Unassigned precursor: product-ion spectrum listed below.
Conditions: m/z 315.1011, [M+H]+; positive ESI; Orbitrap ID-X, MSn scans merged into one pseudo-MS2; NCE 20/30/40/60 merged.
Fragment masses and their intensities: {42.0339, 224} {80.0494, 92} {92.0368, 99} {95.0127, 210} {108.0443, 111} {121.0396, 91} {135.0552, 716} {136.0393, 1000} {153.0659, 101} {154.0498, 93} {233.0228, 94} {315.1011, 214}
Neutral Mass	314.0936
Precursor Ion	C13H19N2O5S+
Fragments	153.0659 C7H9N2O2+, 136.0393 C7H6NO2+, 135.0552 C7H7N2O+, 121.0396 C6H5N2O+, 108.0443 C6H6NO+, 92.0368 C5H4N2+, 80.0494 C5H6N+
Formula	C13H18N2O5S
Rdbe	6
Groups	amide, sulfonamide, pyridine
Smiles	Cn1cc(C(=O)NS(=O)(=O)CC2CCCCO2)ccc1=O
Name	1-methyl-N-[(oxan-2-yl)methanesulfonyl]-6-oxo-1,6-dihydropyridine-3-carboxamide
